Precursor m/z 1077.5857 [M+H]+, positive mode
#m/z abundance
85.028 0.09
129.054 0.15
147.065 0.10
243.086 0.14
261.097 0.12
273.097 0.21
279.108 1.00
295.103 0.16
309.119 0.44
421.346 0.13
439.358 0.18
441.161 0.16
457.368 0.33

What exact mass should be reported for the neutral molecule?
1076.5767
Formula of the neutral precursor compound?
C53H88O22
Which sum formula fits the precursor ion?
C53H89O22+
Fragment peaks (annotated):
457.368 C30H49O3+; 439.358 C30H47O2+; 309.119 C12H21O9+; 295.103 C11H19O9+; 279.108 C11H19O8+; 273.097 C12H17O7+; 243.086 C11H15O6+; 129.054 C6H9O3+
What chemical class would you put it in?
Triterpenoids
To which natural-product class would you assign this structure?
Terpenoids / Triterpenoids
Give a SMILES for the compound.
C1(OC2C(OC3COC(OC4CCC5(C)C(CCC6(C)C5CCC57OCC8(CCC(C)(CO)CC85)C(O)CC67C)C4(C)C)C(OC4OC(CO)C(O)C(O)C4O)C3O)OC(CO)C(O)C2O)OC(C)C(O)C(O)C1O
Name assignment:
ardisicrenoside A
Natural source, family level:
Primulaceae
Instrument:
Orbitrap ID-X
Energy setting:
15% (normalized)
